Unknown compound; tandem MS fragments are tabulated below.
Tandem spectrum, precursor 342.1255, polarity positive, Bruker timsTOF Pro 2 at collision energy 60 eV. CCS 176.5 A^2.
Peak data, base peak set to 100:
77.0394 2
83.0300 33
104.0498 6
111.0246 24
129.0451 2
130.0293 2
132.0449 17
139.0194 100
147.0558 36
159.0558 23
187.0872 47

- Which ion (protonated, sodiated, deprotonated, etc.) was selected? [M+H]+
- Neutral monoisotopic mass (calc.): 341.1176
- Give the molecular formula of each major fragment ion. 159.0558 C9H7N2O+; 147.0558 C8H7N2O+; 139.0194 C7H4FO2+; 111.0246 C6H4FO+; 83.0300 C5H4F+
- Going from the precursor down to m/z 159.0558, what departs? C9H10FNO2
- Suggest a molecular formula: C18H16FN3O3
- Hydrogen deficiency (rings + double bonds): 12
- Write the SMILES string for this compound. O=c1c2ccccc2cnn1CC(C)NC(=O)c1ccc(F)cc1O
